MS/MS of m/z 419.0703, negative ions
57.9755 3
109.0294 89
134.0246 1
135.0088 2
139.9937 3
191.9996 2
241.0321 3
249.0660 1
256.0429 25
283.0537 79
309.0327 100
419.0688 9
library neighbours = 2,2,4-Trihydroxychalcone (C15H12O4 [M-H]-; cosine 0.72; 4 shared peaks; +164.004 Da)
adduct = [M-H]-
neutral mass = 420.0780
formula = C22H16N2O5S
groups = amide, phenol, benzene ring, thiazole
smiles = O=C(Nc1nc(-c2ccc(O)c(O)c2)c(-c2ccccc2)s1)c1ccc(O)c(O)c1
name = COH29
instrument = Orbitrap ID-X
collision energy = 30% (normalized)
